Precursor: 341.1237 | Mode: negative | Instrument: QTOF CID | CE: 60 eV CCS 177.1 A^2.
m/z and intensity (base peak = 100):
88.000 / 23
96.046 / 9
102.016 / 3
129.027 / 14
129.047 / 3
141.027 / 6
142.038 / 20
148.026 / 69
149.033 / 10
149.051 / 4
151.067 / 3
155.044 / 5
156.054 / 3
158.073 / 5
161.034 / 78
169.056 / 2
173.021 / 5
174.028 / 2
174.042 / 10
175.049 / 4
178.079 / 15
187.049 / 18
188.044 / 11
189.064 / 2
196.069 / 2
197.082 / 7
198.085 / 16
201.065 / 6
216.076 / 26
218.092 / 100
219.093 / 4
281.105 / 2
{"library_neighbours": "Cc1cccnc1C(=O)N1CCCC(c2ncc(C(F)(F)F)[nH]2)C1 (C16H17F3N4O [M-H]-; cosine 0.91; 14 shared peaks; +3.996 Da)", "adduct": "[M-H]-", "neutral_mass": "342.1304", "candidate_formulas": "C7H19ClF4N8O (+1.0 ppm), C15H17F3N4O2 (+1.8 ppm), C8H14F4N10O (+6.3 ppm), C10H24ClN6O3P (-7.7 ppm); 68 CHNOPSFCl formulas within 10 ppm", "formula": "C15H17F3N4O2", "rdbe": "8", "smiles": "Cc1nc(C)c(C(=O)N2CCCC(c3ncc(C(F)(F)F)[nH]3)C2)o1"}
